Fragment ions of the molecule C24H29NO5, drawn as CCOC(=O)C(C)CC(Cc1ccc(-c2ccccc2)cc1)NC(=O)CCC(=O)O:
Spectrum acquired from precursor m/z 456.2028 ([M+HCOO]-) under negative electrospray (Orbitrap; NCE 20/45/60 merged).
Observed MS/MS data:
Major (over 30%): 98.0244 [C4H4NO2-], 99.0083 [C4H3O3-], 167.0862 [C13H11-], 410.1960 [C24H28NO5-], 456.2002
Moderate (5 to 30%): 55.0186 [C3H3O-], 178.0785 [C14H10-], 179.0864 [C14H11-], 192.0814 [C14H10N-], 222.1099, 240.1207, 247.0847, 248.1438 [C18H18N-], 264.1384 [C18H18NO-], 275.0904, 290.1543 [C20H20NO-], 392.1856 [C24H26NO4-]
